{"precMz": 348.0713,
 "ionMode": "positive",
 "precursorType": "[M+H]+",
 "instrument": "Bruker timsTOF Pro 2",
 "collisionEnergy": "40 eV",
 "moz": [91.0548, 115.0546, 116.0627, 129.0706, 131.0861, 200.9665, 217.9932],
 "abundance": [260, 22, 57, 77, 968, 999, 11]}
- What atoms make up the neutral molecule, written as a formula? C16H18BrN3O
- Which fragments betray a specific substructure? 91.0548 = benzyl/tropylium
- SMILES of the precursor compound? CCc1n[nH]c(C(=O)NC2CCc3ccccc3C2)c1Br
